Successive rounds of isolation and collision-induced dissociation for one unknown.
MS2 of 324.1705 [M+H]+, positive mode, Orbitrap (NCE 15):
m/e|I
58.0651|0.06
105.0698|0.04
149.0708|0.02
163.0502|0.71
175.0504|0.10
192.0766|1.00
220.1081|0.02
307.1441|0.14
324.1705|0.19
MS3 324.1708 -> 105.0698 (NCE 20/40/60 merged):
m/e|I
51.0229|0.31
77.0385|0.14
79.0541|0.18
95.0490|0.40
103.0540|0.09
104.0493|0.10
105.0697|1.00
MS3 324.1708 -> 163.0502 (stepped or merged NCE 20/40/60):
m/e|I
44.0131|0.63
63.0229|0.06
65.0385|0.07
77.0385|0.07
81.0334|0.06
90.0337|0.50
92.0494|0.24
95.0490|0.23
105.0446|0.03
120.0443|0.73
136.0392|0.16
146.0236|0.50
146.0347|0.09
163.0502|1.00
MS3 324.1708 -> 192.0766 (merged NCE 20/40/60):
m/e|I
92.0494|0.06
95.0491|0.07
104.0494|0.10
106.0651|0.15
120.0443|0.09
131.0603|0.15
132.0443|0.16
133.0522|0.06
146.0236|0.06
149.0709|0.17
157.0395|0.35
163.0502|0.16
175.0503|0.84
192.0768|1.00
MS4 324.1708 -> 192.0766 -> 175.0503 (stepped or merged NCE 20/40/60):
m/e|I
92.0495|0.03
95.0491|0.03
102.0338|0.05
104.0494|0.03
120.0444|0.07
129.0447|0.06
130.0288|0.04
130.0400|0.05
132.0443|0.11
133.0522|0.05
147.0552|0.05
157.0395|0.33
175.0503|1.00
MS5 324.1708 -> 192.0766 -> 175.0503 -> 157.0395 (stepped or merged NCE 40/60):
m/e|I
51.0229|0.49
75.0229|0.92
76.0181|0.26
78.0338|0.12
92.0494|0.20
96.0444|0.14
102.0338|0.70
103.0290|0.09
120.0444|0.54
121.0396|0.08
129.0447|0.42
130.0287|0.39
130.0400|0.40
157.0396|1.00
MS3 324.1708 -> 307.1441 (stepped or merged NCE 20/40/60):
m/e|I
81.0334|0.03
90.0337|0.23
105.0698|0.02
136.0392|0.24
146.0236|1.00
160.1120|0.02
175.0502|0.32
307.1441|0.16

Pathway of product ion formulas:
C19H22N3O2+ -(C11H15N)-> C8H7N2O2+
C19H22N3O2+ -(C10H12)-> C9H10N3O2+ -(H3N)-> C9H7N2O2+ -(H2O)-> C9H5N2O+
C19H22N3O2+ -(H3N)-> C19H19N2O2+
What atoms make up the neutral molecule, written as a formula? C19H21N3O2. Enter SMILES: CC1(C)CN(C(=O)Nc2cccc(C(N)=O)c2)C1c1ccccc1.
